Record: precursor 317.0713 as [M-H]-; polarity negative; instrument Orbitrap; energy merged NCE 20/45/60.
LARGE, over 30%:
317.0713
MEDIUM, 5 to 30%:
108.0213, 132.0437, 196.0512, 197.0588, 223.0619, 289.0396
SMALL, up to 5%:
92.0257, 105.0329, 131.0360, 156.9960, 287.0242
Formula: C14H14N4O3S
Groups: aniline nitrogen; sulfonamide; benzene ring; pyrazole; pyrimidine
Smiles: S(=O)(=O)(Nc1cnc2ccnn2c1)c1ccccc1OCC
